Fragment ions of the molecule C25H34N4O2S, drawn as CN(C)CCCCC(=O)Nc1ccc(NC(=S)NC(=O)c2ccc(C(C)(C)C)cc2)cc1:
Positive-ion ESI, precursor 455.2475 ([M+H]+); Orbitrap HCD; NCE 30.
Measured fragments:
# 30-100%
278.1332	233.0750
# 5-30%
236.1765	128.1070
# 0-5%
191.1182
